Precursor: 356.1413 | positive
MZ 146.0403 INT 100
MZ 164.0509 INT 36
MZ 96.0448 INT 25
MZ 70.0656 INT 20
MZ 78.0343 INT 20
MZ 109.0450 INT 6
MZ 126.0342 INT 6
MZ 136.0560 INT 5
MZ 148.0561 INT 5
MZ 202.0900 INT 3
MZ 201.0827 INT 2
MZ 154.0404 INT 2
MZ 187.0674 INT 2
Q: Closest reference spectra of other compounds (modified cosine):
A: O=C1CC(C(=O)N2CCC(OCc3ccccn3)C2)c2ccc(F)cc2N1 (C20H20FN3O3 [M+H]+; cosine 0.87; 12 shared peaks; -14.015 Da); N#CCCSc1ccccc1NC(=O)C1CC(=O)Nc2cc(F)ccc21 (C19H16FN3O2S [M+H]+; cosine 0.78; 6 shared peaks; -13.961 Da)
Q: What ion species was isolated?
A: [M+H]+
Q: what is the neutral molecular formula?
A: C19H18FN3O3
Q: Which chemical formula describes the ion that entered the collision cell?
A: C19H19FN3O3+
Q: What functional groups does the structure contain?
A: amide, lactam, benzene ring, pyridine, pyrrolidine, aryl fluoride
Q: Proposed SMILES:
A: O=C1CC(C(=O)N2CCC(Oc3ccccn3)C2)c2ccc(F)cc2N1
Q: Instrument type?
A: Bruker timsTOF Pro 2
Q: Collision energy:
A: 60 eV
Q: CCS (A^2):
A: 176.7
